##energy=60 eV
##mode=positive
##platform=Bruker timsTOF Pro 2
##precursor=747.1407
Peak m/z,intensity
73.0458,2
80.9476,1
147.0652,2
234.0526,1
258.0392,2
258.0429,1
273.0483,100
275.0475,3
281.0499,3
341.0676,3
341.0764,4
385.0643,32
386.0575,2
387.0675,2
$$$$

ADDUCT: [2M+Na]+
FORMULA: C14H16F2N2O5S
NAME: 1-{[2,4-difluoro-5-(propane-1-sulfonamido)phenyl]carbamoyl}cyclopropane-1-carboxylic acid
SMILES: c1(F)cc(F)c(NC(=O)C2(C(=O)O)CC2)cc1NS(=O)(=O)CCC
